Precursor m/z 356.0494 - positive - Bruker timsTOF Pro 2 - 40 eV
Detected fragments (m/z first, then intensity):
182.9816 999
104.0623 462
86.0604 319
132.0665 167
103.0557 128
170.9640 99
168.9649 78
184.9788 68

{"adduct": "[M+H]+", "formula": "C15H18BrNO4", "rdbe": "7", "groups": "carboxylic acid, amide, benzene ring, morpholine, aryl bromide", "smiles": "C(=O)(CC(C)c1ccccc1Br)N1CCOC(C(=O)O)C1", "name": "4-[3-(2-bromophenyl)butanoyl]morpholine-2-carboxylic acid"}
